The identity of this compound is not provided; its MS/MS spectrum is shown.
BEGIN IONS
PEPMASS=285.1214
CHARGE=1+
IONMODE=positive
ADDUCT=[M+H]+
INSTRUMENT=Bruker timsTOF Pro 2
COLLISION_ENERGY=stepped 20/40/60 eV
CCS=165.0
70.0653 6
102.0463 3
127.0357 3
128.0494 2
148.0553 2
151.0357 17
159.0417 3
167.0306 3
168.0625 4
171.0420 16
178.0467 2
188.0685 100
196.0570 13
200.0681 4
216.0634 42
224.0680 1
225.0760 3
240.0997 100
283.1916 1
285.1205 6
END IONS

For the [M+H]+ case the neutral comes to 285.1214 - 1.0073 = 284.1141 Da.
formula_candidates=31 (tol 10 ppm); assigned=C14H15F3N2O; error=+1.7 ppm; rdbe=7
Working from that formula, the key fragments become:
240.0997 C13H13F3N+, loss of formamide (or NH3 + CO) (CH3NO)
216.0634 C10H9F3NO+, loss of C4H7N
188.0685 C9H9F3N+, loss of C5H7NO
171.0420 C9H6F3+, loss of C5H10N2O
151.0357 C9H5F2+, loss of C5H11FN2O
Which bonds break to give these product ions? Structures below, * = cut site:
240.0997 *C(C)(NCC#CC)c1cccc(C(F)(F)F)c1
216.0634 *C(C)(C(N)=O)c1cccc(C(F)(F)F)c1
188.0685 *NC(*)(C)c1cccc(C(F)(F)F)c1
171.0420 *C(*)(C)c1cccc(C(F)(F)F)c1
Hence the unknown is CC#CCNC(C)(C(N)=O)c1cccc(C(F)(F)F)c1, corresponding to C14H15F3N2O.
